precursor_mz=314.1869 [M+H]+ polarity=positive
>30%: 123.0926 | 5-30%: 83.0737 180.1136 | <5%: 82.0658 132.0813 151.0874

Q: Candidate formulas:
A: C10H25ClFN7O (+1.0 ppm), C18H23N3O2 (+1.9 ppm), C15H27ClF3N (+3.9 ppm), C12H28ClN3O4 (+8.9 ppm), C11H28N3O5P (+9.5 ppm); 26 CHNOPSFCl formulas within 10 ppm
Q: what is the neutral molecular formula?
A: C18H23N3O2
Q: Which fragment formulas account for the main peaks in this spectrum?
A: 180.1136 C9H14N3O+, 132.0813 C9H10N+, 123.0926 C7H11N2+, 83.0737 C5H9N+
Q: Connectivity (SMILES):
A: COC1(c2ccccc2)CN(C(=O)C(C)c2c(C)n[nH]c2C)C1
Q: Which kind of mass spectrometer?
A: Bruker timsTOF Pro 2
Q: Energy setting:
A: 40 eV
Q: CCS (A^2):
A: 185.3
